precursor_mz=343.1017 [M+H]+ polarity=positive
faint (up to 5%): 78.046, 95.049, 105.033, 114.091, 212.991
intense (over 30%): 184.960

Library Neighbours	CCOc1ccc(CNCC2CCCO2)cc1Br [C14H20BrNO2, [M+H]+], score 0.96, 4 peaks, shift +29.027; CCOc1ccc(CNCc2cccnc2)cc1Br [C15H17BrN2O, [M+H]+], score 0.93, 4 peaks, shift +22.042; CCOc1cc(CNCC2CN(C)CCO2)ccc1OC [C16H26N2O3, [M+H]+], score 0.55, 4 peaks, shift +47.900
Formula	C15H23BrN2O2
Smiles	CCOc1ccc(CNCCN2CCOCC2)cc1Br
Name	N-(3-bromo-4-ethoxybenzyl)-2-(morpholin-4-yl)ethanamine
Instrument	Orbitrap ID-X
Collision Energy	NCE 60%
